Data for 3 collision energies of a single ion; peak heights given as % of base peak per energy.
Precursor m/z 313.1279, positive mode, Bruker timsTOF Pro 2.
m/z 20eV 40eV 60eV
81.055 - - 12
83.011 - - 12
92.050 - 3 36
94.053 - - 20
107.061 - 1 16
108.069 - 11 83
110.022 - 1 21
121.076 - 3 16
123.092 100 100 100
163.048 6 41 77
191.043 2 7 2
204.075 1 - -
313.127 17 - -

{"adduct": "[M+H]+", "fragments": "163.048 C6H6F3N2+, 123.092 C7H11N2+, 121.076 C7H9N2+, 108.069 C6H8N2+, 94.053 C5H6N2+, 92.050 C6H6N+, 83.011 C2H2F3+", "formula": "C14H15F3N4O", "smiles": "Cc1ccc(N(C)C(=O)Cc2ccn(CC(F)(F)F)n2)nc1"}
